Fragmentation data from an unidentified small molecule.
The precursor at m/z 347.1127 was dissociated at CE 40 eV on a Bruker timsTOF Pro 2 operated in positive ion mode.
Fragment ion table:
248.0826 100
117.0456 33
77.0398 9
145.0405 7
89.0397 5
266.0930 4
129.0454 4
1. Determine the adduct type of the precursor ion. [M+H]+
2. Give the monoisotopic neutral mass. 346.1041
3. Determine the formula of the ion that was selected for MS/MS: C17H14F3N4O+
4. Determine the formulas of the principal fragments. 248.0826 C15H10N3O+
5. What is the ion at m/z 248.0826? C15H10N3O+
6. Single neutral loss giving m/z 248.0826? C2H4F3N
7. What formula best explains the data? C17H13F3N4O
8. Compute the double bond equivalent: 12
9. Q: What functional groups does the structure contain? amide, benzene ring, trifluoromethyl
10. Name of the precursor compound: 1,5-diphenyl-N-(2,2,2-trifluoroethyl)-1H-1,2,4-triazole-3-carboxamide
11. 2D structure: O=C(NCC(F)(F)F)c1nc(-c2ccccc2)n(-c2ccccc2)n1
